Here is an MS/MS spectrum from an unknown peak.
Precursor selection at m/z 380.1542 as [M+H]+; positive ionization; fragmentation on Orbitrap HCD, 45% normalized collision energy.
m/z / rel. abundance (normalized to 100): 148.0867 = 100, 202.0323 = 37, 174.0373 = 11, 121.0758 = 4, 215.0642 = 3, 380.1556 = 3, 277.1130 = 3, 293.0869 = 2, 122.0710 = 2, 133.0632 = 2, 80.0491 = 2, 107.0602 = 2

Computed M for [M+H]+: 380.1542 - 1.0073 = 379.1469
formula_candidates=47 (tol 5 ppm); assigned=C20H21N5OS; error=+0.6 ppm; rdbe=13
Key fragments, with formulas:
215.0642 C12H11N2S+, loss of C8H11N3O
202.0323 C11H8NOS+, loss of C9H14N4
174.0373 C10H8NS+, loss of C10H14N4O
148.0867 C8H10N3+, loss of C12H12N2OS
121.0758 C7H9N2+, loss of C13H13N3OS
Which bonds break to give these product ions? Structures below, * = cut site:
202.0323 *C(=O)c1sc(-c2ccccc2)nc1C
174.0373 *c1sc(-c2ccccc2)nc1C
148.0867 *C1CN(c2ccc(C)nn2)C1
It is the C20H21N5OS compound drawn as Cc1ccc(N2CC(N(C)C(=O)c3sc(-c4ccccc4)nc3C)C2)nn1.
